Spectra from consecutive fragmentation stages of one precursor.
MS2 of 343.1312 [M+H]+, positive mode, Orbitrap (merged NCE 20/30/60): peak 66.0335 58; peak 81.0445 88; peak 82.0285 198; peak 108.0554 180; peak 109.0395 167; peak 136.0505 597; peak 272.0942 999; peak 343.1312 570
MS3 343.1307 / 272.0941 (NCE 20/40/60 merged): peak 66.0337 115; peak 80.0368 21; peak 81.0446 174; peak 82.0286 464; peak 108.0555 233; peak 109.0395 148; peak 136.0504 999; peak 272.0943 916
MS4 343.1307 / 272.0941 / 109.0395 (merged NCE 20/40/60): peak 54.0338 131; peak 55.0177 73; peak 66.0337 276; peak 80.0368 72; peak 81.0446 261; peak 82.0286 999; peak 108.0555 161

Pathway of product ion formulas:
C16H16FN6O2+, minus C3H5NO gives C13H11FN5O+
Give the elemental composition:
C16H15FN6O2
Molecular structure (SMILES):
n1cnc(N(C)CC(=O)NC)c(-c2nc(-c3ccccc3F)no2)c1
